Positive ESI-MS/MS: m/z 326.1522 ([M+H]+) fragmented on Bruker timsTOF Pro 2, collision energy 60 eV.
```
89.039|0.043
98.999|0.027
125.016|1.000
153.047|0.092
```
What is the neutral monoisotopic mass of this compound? 325.1445. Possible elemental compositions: C12H21F2N3O5 (0.0 ppm), C17H24ClNO3 (+1.4 ppm), C15H26ClF2NS (+2.1 ppm), C15H23N3O3S (-3.3 ppm), C12H25Cl2N5O (+4.0 ppm); 38 CHNOPSFCl formulas within 10 ppm. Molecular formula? C17H24ClNO3. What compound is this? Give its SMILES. CC(C)(C(=O)N1CC(CO)C(CCO)C1)c1cccc(Cl)c1.
